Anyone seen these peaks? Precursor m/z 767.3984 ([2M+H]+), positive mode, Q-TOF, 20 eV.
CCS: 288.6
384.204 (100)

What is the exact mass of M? 383.1957. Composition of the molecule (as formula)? C20H25N5O3. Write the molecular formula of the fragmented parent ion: C40H51N10O6+. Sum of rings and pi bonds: 11.
